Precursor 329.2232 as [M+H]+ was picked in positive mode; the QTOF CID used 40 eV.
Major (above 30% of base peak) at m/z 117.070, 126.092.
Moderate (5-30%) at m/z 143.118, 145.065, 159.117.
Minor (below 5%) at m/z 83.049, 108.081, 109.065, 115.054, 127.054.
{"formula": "C20H28N2O2", "smiles": "CC(C)c1ccc(C=CCC(=O)N2CCCC(CC(N)=O)C2)cc1"}
